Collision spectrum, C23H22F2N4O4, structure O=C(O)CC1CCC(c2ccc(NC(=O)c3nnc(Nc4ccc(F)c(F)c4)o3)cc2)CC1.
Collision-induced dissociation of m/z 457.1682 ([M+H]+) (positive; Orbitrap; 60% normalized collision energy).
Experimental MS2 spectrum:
43.029	100	CH3N2+
81.070	28	C6H9+
128.031	42	C6H4F2N+
153.026	98
169.034	76
198.048	50	C8H6F2N3O+
